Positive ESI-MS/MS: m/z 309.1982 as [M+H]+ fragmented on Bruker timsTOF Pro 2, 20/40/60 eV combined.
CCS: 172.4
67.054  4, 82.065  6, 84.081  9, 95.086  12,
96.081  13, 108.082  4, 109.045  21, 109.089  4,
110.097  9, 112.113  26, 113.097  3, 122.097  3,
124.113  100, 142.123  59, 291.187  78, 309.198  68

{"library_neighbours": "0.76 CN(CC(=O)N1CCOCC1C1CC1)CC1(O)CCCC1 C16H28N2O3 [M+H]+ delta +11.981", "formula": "C17H25FN2O2", "name": "N-[(2-fluorophenyl)methyl]-2-[2-(2-hydroxypropan-2-yl)pyrrolidin-1-yl]-N-methylacetamide", "smiles": "CN(Cc1ccccc1F)C(=O)CN1CCCC1C(C)(C)O"}
